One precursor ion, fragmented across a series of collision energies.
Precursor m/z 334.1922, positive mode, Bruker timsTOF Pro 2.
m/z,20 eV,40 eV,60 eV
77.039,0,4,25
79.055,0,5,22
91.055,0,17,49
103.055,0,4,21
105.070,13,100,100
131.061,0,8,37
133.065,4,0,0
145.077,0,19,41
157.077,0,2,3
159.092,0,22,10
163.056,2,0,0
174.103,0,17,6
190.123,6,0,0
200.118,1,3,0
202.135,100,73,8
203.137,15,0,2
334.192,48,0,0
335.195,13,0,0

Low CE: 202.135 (C12H16N3+) most intense. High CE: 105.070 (C8H9+) most intense.
Adduct: [M+H]+
Fragments: 202.135 C12H16N3+; 174.103 C10H12N3+; 159.092 C10H11N2+; 145.077 C9H9N2+; 131.061 C8H7N2+; 105.070 C8H9+; 103.055 C8H7+; 91.055 C7H7+
Formula: C21H23N3O
Smiles: N#Cc1ccc(N2CCCN(C(=O)CCc3ccccc3)CC2)cc1
Name: 4-[4-(3-phenylpropanoyl)-1,4-diazepan-1-yl]benzonitrile
